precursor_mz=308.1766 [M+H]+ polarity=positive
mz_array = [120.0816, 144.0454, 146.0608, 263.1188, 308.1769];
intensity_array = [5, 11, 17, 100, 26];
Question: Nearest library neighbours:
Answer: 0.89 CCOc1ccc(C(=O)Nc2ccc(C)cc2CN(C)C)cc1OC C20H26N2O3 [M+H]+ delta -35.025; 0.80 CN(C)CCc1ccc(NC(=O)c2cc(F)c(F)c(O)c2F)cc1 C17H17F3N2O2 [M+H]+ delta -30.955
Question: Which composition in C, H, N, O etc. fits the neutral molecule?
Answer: C19H21N3O
Question: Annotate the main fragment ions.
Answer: 263.1188 C17H15N2O+, 146.0608 C9H8NO+, 144.0454 C9H6NO+, 120.0816 C8H10N+
Question: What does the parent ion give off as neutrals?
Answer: C2H7N (dimethylamine or ethylamine) to 263.1188
Question: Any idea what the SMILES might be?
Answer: Cc1ccc(NC(=O)c2ccc3[nH]ccc3c2)c(CN(C)C)c1
Question: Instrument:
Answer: Bruker timsTOF Pro 2
Question: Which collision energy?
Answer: 20 eV
Question: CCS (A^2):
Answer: 177.8
